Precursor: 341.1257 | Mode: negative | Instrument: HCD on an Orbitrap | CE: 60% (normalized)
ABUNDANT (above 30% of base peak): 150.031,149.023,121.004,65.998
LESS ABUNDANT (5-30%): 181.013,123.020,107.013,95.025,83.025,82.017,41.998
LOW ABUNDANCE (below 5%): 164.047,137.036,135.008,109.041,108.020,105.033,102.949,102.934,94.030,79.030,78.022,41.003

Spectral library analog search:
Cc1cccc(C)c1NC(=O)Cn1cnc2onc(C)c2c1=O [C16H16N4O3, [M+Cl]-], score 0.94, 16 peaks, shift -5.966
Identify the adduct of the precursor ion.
[M-H]-
State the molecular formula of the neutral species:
C17H18N4O4
Formula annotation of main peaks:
150.031 C6H4N3O2-, 149.023 C6H3N3O2-, 121.004 C5HN2O2-
Write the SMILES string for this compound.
CCOc1ccc(CNC(=O)Cn2cnc3onc(C)c3c2=O)cc1
Best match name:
N-[(4-ETHOXYPHENYL)METHYL]-2-{3-METHYL-4-OXO-4H,5H-[1,2]OXAZOLO[5,4-D]PYRIMIDIN-5-YL}ACETAMIDE
